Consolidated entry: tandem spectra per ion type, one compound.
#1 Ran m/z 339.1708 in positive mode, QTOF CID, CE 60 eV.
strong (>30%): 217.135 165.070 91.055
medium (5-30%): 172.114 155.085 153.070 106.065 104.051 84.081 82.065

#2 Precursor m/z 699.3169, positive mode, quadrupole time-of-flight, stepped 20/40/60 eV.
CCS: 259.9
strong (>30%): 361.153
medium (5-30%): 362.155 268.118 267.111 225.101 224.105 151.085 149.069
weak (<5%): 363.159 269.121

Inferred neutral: 338.1635 from 339.1708 as [M+H]+, 338.1638 from 699.3169 as [2M+Na]+
{"formula": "C20H22N2O3", "fragments": "from the [M+H]+ precursor, 217.135 C13H17N2O+; 172.114 C12H14N+; 165.070 C13H9+; 91.055 C7H7+; 84.081 C5H10N+", "smiles": "NC(=O)C1CCCN(C(=O)C(Oc2ccccc2)c2ccccc2)C1"}
